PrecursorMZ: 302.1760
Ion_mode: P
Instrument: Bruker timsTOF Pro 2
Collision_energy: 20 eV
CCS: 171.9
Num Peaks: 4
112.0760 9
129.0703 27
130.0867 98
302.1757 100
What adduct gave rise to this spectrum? [M+H]+
Neutral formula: C18H23NO3
Ion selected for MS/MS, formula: C18H24NO3+
Annotation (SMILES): O=C(O)C1CCN(C(=O)CC2CCc3ccccc3C2)CC1
